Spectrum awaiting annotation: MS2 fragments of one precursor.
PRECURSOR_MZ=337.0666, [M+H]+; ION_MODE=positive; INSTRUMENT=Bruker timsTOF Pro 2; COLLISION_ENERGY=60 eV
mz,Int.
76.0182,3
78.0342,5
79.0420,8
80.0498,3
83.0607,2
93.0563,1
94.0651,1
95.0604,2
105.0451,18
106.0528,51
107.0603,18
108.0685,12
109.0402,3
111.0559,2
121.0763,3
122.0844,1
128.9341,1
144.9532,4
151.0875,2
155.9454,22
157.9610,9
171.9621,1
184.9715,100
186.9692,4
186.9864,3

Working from [M+H]+: M = 337.0666 - 1.0073 = 336.0593 Da.
The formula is C14H17BrN4O (+2.2 ppm, RDBE 8).
Annotated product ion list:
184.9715 C6H6BrN2+, loss of C8H12N2O
155.9454 C5H3BrN+, loss of C9H15N3O
107.0603 C6H7N2+, loss of C8H11BrN2O
106.0528 C6H6N2+, loss of C8H12BrN2O
105.0451 C6H5N2+, loss of C8H13BrN2O
In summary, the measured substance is Cn1cc(C2OCCC2CNc2cncc(Br)c2)cn1, of composition C14H17BrN4O.
